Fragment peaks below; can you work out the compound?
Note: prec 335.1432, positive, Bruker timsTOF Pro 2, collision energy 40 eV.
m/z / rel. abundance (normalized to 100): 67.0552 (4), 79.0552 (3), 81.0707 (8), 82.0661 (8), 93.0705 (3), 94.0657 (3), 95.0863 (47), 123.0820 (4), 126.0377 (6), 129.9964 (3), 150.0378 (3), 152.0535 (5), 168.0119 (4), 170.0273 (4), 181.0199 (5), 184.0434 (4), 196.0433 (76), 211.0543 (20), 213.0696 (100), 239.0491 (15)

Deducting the [M+H]+ adduct from the precursor gives 335.1432 - 1.0073 = 334.1359 Da.
We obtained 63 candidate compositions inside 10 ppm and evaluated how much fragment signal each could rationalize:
C14H23FN2O4S -1.0 ppm, 74%
C8H24FN6O3PS +2.1 ppm, 69%
C17H22N2O3S +2.4 ppm, 77%
C16H24ClFO4 +3.6 ppm, 44%
C11H23N6O2PS +5.5 ppm, 74%
The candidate C17H22N2O3S wins on explained fragment intensity; error +2.4 ppm, RDBE 8.
Peak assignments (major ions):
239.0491 C10H11N2O3S+, loss of C7H12
196.0433 C9H10NO2S+, loss of C8H13NO
181.0199 C8H7NO2S+, loss of C9H16NO
152.0535 C8H10NS+, loss of C9H13NO3
126.0377 C6H8NS+, loss of C11H15NO3
123.0820 C8H11O+, loss of C9H12N2O2S
95.0863 C7H11+, loss of C10H12N2O3S
82.0661 C5H8N+, loss of C12H15NO3S
81.0707 C6H9+, loss of C11H14N2O3S
Fragments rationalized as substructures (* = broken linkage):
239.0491 *C(=O)N1CCC(c2ncc(C(=O)O)s2)CC1
196.0433 *CCC(CC*)c1ncc(C(=O)O)s1
123.0820 *C(=O)CC1=CCCCC1
95.0863 *CC1=CCCCC1
Solution: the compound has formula C17H22N2O3S and SMILES O=C(O)c1cnc(C2CCN(C(=O)CC3=CCCCC3)CC2)s1.
Isomers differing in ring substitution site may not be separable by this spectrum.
